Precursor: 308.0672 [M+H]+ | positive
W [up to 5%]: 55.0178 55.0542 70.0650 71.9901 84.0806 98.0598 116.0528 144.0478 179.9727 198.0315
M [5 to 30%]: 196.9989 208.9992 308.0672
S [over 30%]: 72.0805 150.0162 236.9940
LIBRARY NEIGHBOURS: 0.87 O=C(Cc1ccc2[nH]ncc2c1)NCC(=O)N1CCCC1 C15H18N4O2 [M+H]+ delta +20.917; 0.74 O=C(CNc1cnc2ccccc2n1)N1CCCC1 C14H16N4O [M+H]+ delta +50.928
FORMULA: C11H12F3N3O2S
PRECURSOR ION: C11H13F3N3O2S+
RDBE: 6
SMILES: O=C(CSc1nc(=O)cc(C(F)(F)F)[nH]1)N1CCCC1
INSTRUMENT: Orbitrap ID-X
COLLISION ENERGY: stepped or merged NCE 20/30/60
